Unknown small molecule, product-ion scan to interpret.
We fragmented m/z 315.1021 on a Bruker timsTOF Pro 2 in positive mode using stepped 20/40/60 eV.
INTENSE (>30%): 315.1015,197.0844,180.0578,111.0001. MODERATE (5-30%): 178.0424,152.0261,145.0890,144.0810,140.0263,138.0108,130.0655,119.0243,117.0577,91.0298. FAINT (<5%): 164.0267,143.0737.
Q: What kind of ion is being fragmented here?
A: [M+H]+
Q: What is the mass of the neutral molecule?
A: 314.0934
Q: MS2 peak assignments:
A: 197.0844 C10H14ClN2+, 180.0578 C10H11ClN+, 178.0424 C10H9ClN+, 140.0263 C7H7ClN+, 138.0108 C7H5ClN+, 119.0243 C6H3N2O+, 117.0577 C8H7N+, 111.0001 C6H4Cl+
Q: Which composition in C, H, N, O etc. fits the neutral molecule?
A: C16H15ClN4O
Q: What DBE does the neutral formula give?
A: 11
Q: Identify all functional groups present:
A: amide; aniline nitrogen; nitrile; benzene ring; pyrrolidine; aryl chloride
Q: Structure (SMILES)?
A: c1cc(Cl)cc(N2CCC(NC(=O)c3cc(C#N)c[nH]3)C2)c1
Q: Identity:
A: N-[1-(3-chlorophenyl)pyrrolidin-3-yl]-4-cyano-1H-pyrrole-2-carboxamide
